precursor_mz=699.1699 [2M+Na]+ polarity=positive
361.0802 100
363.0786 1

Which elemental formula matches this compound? C16H16F2N2O2S
Instrument: Bruker timsTOF Pro 2
Collision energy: 20 eV
CCS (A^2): 259.7
